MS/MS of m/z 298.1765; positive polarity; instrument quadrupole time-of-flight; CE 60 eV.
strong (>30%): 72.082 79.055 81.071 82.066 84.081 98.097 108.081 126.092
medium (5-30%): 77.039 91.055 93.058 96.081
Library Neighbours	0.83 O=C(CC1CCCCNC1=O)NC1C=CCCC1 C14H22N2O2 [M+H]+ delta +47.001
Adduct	[M+H]+
Neutral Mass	297.1689
Formula	C14H23N3O4
Fragments	126.092 C7H12NO+, 108.081 C7H10N+, 98.097 C6H12N+, 84.081 C5H10N+, 82.066 C5H8N+, 81.071 C6H9+, 79.055 C6H7+, 72.082 C4H10N+
Smiles	CC(=O)N1CC(OCC(=O)NC2CCC(=O)NC2(C)C)C1
